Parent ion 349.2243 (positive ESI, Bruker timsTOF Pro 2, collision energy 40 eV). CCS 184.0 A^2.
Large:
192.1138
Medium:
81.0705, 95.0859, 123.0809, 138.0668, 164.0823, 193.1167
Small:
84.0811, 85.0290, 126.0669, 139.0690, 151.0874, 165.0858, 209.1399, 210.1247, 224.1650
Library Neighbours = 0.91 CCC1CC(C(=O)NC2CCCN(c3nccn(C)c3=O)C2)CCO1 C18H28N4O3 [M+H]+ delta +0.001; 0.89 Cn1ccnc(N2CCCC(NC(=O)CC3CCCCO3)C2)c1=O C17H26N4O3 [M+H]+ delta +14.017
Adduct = [M+H]+
Formula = C18H28N4O3
Smiles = CC1CCC(CCC(=O)NC2CCCN(c3nccn(C)c3=O)C2)O1
